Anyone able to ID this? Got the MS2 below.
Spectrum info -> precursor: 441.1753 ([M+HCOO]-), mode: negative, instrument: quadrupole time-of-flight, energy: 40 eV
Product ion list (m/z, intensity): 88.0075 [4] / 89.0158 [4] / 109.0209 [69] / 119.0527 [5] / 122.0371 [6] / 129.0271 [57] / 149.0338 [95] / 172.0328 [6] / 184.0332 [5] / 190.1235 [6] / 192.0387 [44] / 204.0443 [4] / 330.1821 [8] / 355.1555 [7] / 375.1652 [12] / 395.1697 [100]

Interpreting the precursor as [M+HCOO]- gives M = 441.1753 - 44.9982, i.e. 396.1771 Da.
Taking C19H23F3N4O2 from the 102 candidates at 10 ppm (-0.5 ppm error, RDBE 9).
Key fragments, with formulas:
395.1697 C19H22F3N4O2-, loss of formic acid from the adduct (CH2O2)
355.1555 C19H20FN4O2-, loss of CH4F2O2
192.0387 C6H5F3N3O-, loss of C14H19NO3
190.1235 C12H16NO-, loss of C8H8F3N3O3
149.0338 C5H4F3N2-, loss of C15H20N2O4
129.0271 C5H3F2N2-, loss of C15H21FN2O4
109.0209 C5H2FN2-, loss of C15H22F2N2O4
Fragment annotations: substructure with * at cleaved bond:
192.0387 *NC(=O)c1cnn(CC(F)(F)F)c1
190.1235 *C(c1cccc(C)c1)N1CCOCC1
149.0338 *c1cnn(CC(F)(F)F)c1
Confirmed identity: N-[2-(3-methylphenyl)-2-(morpholin-4-yl)ethyl]-1-(2,2,2-trifluoroethyl)-1H-pyrazole-4-carboxamide, C19H23F3N4O2, c1(C(CNC(=O)c2cnn(CC(F)(F)F)c2)N2CCOCC2)cccc(C)c1
